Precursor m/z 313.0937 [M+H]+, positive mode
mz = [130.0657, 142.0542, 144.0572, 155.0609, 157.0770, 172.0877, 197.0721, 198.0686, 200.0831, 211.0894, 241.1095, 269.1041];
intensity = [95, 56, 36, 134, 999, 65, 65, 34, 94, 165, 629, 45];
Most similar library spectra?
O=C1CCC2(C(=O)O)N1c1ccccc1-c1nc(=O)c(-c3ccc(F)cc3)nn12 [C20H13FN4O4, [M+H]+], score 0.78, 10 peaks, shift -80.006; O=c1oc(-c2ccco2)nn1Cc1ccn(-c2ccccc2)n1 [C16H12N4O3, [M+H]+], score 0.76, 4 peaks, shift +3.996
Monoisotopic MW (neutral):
312.0859
Possible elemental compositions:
C15H12N4O4 (+1.8 ppm), C13H9FN8O (-6.1 ppm), C16H13FN4S (+6.2 ppm), C15H12F4N2O (-6.9 ppm), C14H15F2N2O2P (+8.0 ppm); 55 CHNOPSFCl formulas within 10 ppm
Which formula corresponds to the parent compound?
C15H12N4O4
Which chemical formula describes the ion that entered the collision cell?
C15H13N4O4+
Q: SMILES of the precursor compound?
Cc1nn2c(nc1=O)-c1ccccc1N1C(=O)CCC12C(=O)O
Instrument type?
Bruker timsTOF Pro 2
CE:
40 eV
CCS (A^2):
164.1
